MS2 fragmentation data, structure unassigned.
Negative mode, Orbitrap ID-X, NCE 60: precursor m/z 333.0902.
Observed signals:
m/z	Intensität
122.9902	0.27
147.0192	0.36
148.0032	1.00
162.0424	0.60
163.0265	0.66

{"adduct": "[M-H]-", "formula": "C16H18N2O4S", "smiles": "c1csc(CC(=O)NN=Cc2cc(OC)c(OC)cc2OC)c1"}
